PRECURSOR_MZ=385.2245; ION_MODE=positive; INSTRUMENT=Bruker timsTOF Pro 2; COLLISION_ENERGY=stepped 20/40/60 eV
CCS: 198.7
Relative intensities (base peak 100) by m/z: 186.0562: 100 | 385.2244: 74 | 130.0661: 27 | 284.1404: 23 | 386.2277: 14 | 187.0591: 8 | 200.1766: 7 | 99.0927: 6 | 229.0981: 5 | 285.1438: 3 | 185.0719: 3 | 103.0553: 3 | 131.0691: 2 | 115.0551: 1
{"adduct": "[M+H]+", "neutral_mass": "384.2161", "formula": "C21H28N4O3", "name": "N-(butan-2-yl)-2-[4-(2-hydroxy-4-methylquinoline-3-carbonyl)piperazin-1-yl]acetamide", "smiles": "CCC(C)NC(=O)CN1CCN(C(=O)c2c(O)nc3ccccc3c2C)CC1"}
